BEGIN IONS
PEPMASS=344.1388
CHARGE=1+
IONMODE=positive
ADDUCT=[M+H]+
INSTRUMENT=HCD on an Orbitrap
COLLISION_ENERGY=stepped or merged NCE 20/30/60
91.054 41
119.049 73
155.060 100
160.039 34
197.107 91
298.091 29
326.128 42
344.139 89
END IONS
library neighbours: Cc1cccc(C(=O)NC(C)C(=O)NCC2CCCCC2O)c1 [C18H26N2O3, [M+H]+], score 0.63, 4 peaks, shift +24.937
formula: C21H17N3O2
fragments: 326.128 C21H16N3O+, 197.107 C13H13N2+, 160.039 C9H6NO2+, 155.060 C10H7N2+, 91.054 C7H7+
neutral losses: H2O (water) to 326.128
name: 3-(4-(1,3-dioxoisoindolin-2-yl)butyl)-1H-indole-5-carbonitrile
smiles: N#Cc1ccc2[nH]cc(CCCCN3C(=O)c4ccccc4C3=O)c2c1
